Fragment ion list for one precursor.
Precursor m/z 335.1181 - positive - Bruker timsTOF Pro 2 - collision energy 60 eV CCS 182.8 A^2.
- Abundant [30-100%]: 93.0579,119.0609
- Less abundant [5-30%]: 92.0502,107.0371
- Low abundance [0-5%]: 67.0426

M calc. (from [M+H]+): 335.1181 - 1.0073 = 334.1108 Da
79 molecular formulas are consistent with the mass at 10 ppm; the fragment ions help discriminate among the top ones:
C15H16ClFN6 -0.2 ppm, 100%
C23H14N2O +0.6 ppm, 100%
C15H15F5N2O +1.1 ppm, 100%
C10H13F3N8O2 -1.6 ppm, 100%
C15H18N4O3S +2.6 ppm, 100%
Fragment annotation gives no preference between C15H18N4O3S and C23H14N2O; C15H18N4O3S is the formula (+2.6 ppm, RDBE 9).
Product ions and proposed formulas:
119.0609 C7H7N2+, loss of C8H12N2O3S
93.0579 C6H7N+, loss of C9H12N3O3S
92.0502 C6H6N+, loss of C9H13N3O3S
So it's CN(C)C(=O)c1cc(S(=O)(=O)N2CCc3ccncc32)cn1C, which fits C15H18N4O3S.
